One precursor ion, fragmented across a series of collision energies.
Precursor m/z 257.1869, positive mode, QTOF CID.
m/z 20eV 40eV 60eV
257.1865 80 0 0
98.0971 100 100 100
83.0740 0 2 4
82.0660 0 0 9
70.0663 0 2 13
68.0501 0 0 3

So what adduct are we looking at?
[M+H]+
Give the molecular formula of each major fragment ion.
98.0971 C6H12N+, 70.0663 C4H8N+
What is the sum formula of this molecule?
C13H24N2O3
Report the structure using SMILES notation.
CCN(CC(=O)N1CC(OC)CC1CO)C1CC1
Compound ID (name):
2-[cyclopropyl(ethyl)amino]-1-[(2S,4R)-2-(hydroxymethyl)-4-methoxypyrrolidin-1-yl]ethan-1-one
